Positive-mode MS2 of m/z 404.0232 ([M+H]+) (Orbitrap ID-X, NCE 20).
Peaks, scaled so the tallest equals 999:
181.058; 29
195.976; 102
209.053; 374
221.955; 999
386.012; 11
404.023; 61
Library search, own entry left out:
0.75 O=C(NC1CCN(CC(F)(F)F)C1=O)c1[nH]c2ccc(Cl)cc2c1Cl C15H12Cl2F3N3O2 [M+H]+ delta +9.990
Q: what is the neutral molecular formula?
C15H13BrF3N3O2
Determine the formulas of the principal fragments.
221.955 C9H5BrNO+, 209.053 C7H8F3N2O2+, 195.976 C8H7BrN+
Give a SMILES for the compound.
O=C(NC1CCN(CC(F)(F)F)C1=O)c1[nH]c2ccccc2c1Br
